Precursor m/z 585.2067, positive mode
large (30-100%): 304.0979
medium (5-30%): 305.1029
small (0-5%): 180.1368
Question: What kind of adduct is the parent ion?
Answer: [2M+Na]+
Question: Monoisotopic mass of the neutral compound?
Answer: 281.1086
Question: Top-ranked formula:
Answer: C14H19NO3S
Question: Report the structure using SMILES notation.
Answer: C1CCN(S(=O)(=O)c2ccc3c(c2)CCO3)CC1C
Question: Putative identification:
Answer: 1-(2,3-dihydro-1-benzofuran-5-sulfonyl)-3-methylpiperidine
Question: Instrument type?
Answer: Bruker timsTOF Pro 2
Question: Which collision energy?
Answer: 60 eV
Question: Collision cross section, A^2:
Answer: 249.2
